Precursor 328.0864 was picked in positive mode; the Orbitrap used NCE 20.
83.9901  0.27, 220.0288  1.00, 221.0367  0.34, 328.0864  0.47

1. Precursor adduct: [M+H]+
2. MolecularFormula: C15H13N5O2S
3. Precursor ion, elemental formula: C15H14N5O2S+
4. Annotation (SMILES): n12nc(-c3cc(C)on3)sc1nnc2COc1ccc(C)cc1
